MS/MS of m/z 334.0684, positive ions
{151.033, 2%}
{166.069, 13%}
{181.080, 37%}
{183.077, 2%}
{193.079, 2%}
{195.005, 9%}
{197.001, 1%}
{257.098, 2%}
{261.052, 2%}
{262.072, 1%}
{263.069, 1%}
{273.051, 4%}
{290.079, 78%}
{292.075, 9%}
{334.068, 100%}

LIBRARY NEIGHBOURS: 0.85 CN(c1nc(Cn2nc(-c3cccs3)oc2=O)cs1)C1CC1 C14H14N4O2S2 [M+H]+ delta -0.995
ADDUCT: [M+H]+
FORMULA: C15H15N3O2S2
RDBE: 10
GROUPS: thiophene, thiazole
SMILES: C1CCCC1c1nc(Cn2nc(-c3cccs3)oc2=O)cs1
INSTRUMENT: Bruker timsTOF Pro 2
COLLISION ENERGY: 20 eV
CCS: 177.5
